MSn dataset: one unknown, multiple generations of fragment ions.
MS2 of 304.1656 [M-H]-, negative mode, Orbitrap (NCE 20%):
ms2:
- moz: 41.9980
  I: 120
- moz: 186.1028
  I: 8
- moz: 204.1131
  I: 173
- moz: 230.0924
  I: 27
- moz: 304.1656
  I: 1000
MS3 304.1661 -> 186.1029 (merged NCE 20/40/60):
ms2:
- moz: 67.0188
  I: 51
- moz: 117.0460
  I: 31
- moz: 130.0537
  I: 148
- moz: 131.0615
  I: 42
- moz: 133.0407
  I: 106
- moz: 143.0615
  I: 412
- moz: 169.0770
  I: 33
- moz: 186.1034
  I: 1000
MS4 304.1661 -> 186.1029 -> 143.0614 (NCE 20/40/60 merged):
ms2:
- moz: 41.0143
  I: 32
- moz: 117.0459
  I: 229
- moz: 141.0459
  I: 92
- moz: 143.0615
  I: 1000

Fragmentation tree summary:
C16H22N3O3- -(C5H10O3)-> C11H12N3- -(C2H5N)-> C9H7N2-
- Molecular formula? C16H23N3O3
- Suggested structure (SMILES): CC(C)(C)OC(=O)N1CCC(C(=O)Nc2ccccc2N)C1
